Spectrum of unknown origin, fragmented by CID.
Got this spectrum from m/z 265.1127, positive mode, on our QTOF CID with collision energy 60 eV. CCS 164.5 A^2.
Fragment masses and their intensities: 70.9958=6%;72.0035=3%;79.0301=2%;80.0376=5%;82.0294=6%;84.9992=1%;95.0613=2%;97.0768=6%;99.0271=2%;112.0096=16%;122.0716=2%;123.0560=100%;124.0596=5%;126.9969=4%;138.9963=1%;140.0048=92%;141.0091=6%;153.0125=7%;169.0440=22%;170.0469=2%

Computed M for [M+H]+: 265.1127 - 1.0073 = 264.1054
At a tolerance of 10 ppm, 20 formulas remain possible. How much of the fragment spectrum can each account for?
C9H17FN4O2S -0.8 ppm, 91%
C10H21N2O2PS -2.7 ppm, 89%
C12H16N4OS +3.6 ppm, 92%
Formula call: C12H16N4OS | +3.6 ppm | RDBE 7
Main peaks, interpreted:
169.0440 C7H9N2OS+, loss of C5H8N2
153.0125 C6H5N2OS+, loss of C6H12N2
140.0048 C5H4N2OS+, loss of C7H13N2
126.9969 C4H3N2OS+, loss of C8H14N2
123.0560 C6H7N2O+, loss of C6H10N2S
112.0096 C4H4N2S+, loss of C8H13N2O
97.0768 C5H9N2+, loss of C7H8N2OS
80.0376 C4H4N2+, loss of C8H13N2OS
Fragment-to-structure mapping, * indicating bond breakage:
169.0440 *C(=O)Nc1nc(CCC)cs1
153.0125 *CCc1csc(NC(*)=O)n1
140.0048 *Cc1csc(NC(*)=O)n1
126.9969 *C(=O)Nc1nc(*)cs1
Formula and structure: C12H16N4OS; CCCc1csc(NC(=O)c2cc(C)nn2C)n1
